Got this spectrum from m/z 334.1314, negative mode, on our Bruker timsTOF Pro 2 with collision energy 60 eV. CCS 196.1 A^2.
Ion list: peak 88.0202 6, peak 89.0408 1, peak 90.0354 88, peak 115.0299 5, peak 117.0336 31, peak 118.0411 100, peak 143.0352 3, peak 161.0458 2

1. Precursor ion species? [M-H]-
2. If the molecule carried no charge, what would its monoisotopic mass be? 335.1382
3. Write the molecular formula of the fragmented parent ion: C18H16N5O2-
4. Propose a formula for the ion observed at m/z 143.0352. C7H3N4-
5. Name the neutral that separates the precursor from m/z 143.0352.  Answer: C11H13NO2
6. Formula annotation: C18H17N5O2
7. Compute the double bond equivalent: 13
8. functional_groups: amide; benzene ring
9. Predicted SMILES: O=C(NCc1ccc(NC(=O)C2CC2)cc1)c1ccc2[nH]nnc2c1
